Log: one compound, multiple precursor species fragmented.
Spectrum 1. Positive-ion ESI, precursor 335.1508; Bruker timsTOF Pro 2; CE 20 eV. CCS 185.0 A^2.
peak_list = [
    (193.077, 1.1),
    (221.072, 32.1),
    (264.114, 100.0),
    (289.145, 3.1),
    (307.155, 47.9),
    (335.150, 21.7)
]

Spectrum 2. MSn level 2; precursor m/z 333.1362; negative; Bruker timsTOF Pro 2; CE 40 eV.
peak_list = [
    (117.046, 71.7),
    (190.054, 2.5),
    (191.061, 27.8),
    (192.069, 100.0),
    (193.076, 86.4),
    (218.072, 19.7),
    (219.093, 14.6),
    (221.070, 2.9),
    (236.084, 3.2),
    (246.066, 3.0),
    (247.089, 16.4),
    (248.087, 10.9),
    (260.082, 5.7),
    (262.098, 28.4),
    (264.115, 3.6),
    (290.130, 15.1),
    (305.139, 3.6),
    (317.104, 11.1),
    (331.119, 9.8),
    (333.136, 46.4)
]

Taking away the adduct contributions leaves 334.1435 from 335.1508 as [M+H]+, 334.1435 from 333.1362 as [M-H]-.
Molecular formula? C19H18N4O2
Which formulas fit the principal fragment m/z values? from the [M-H]- precursor, 262.098 C16H12N3O-, 193.076 C13H9N2-, 192.069 C13H8N2-, 191.061 C13H7N2-, 117.046 C7H5N2-
Give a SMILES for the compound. O=C1NCCN(C(=O)c2cccc(Nc3ccc(C#N)cc3)c2)C1C
Structure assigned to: 4-{[3-(2-methyl-3-oxopiperazine-1-carbonyl)phenyl]amino}benzonitrile
